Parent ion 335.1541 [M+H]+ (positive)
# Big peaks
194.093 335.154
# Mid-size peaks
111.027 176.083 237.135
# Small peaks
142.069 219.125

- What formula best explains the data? C16H22N4O2S
- Major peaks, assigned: 237.135 C11H17N4O2+, 194.093 C9H12N3O2+, 176.083 C9H10N3O+, 142.069 C7H12NS+, 111.027 C6H7S+
- Compound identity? 3-methyl-1-[1-methyl-3-(oxolan-2-yl)-1H-pyrazol-5-yl]-3-[(5-methylthiophen-2-yl)methyl]urea
- Give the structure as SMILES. Cc1ccc(CN(C)C(=O)Nc2cc(C3CCCO3)nn2C)s1
- Instrument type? Bruker timsTOF Pro 2
- CE: 20 eV
- CCS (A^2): 181.9
